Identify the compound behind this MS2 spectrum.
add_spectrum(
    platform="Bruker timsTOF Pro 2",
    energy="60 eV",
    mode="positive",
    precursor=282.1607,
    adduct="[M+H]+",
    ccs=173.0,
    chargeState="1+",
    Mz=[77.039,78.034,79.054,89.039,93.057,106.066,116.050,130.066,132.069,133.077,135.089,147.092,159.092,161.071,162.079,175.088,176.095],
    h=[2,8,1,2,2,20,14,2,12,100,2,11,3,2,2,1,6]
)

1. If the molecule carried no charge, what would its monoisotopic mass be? 281.1528
2. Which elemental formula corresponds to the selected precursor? C17H20N3O+
3. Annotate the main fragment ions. 133.077 C8H9N2+; 116.050 C8H6N+; 106.066 C7H8N+
4. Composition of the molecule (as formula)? C17H19N3O
5. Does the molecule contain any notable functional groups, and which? lactam; aniline nitrogen; benzene ring; pyridine
6. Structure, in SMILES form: CC(Nc1ccc2c(c1)CCC(=O)N2C)c1ccccn1
